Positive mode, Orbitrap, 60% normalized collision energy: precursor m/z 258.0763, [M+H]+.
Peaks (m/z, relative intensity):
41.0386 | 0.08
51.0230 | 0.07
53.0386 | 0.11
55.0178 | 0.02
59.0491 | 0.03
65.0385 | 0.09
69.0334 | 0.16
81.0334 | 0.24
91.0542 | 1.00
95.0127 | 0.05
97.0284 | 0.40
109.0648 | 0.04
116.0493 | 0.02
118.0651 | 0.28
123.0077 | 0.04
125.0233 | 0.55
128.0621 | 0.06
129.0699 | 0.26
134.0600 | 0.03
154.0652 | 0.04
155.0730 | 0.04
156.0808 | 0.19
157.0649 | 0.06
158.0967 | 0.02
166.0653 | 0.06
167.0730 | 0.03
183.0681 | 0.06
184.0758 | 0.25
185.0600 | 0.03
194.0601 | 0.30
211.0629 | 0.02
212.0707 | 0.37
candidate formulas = C14H11NO4 (+0.8 ppm), C7H11N7O2S (-1.8 ppm), C9H12ClN5O2 (+4.2 ppm), C8H12N5O3P (+4.9 ppm); 12 CHNOPSFCl formulas within 5 ppm
formula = C14H11NO4
precursor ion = C14H12NO4+
diagnostic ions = 91.0542 = benzyl/tropylium
rdbe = 10
smiles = c1(CN2C(=O)Cc3ccccc32)ccoc1C(=O)O
